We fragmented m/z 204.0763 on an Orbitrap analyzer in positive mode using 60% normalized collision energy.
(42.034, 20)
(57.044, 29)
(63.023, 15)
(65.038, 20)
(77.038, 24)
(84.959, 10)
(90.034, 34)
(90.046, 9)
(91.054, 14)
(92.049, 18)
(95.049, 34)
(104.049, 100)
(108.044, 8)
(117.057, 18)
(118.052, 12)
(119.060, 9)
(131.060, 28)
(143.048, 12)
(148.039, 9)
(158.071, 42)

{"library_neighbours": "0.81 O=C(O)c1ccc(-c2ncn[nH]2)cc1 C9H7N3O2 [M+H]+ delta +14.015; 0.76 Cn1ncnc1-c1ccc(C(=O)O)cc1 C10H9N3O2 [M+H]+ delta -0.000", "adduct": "[M+H]+", "candidate_formulas": "C7H13ClF3N (+0.8 ppm), C5H10ClN7 (+2.0 ppm), C10H9N3O2 (-2.2 ppm), C5H9F4N3O (+4.2 ppm)", "formula": "C10H9N3O2", "fragments": "158.071 C9H8N3+, 95.049 C6H7O+, 77.038 C6H5+", "neutral_losses": "CH2O2 (formic acid (or H2O + CO)) to 158.071", "diagnostic_ions": "77.038 = phenyl", "smiles": "c1(-c2ncn(C)n2)ccc(C(=O)O)cc1"}
